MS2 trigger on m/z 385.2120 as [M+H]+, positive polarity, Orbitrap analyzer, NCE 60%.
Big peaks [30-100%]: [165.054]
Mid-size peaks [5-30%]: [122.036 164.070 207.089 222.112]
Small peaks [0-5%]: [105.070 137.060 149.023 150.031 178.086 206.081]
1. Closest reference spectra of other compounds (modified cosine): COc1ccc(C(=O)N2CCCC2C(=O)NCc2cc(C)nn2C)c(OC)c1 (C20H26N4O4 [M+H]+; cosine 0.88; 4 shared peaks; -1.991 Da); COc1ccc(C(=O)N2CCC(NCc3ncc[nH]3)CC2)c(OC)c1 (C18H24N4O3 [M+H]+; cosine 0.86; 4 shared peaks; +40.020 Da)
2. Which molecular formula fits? C22H28N2O4
3. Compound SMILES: COc1cccc(C(=O)NCCCN2CCOC(c3ccccc3)C2)c1OC
